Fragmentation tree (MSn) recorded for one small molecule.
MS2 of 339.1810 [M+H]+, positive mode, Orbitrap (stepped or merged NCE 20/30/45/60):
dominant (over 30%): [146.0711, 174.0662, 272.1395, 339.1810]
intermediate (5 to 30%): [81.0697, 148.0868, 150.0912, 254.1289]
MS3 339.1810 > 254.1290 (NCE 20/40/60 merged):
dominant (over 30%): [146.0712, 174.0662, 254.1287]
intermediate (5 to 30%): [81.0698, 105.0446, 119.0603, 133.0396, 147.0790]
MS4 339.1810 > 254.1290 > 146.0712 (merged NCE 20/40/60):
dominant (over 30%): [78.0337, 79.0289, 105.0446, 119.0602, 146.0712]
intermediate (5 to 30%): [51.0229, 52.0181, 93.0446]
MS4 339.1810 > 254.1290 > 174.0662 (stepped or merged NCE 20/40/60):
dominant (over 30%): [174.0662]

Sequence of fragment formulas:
C19H23N4O2+ -(C4H7NO)-> C15H16N3O+ -(C7H8O)-> C8H8N3+
C19H23N4O2+ -(C4H7NO)-> C15H16N3O+ -(C6H8)-> C9H8N3O+
{"formula": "C19H22N4O2", "smiles": "Cc1nc2ccc(NC(=O)CC3(n4cccc4)CCOCC3)cc2[nH]1", "name": "N-(2-methyl-1H-benzimidazol-6-yl)-2-[4-(1H-pyrrol-1-yl)tetrahydro-2H-pyran-4-yl]acetamide"}
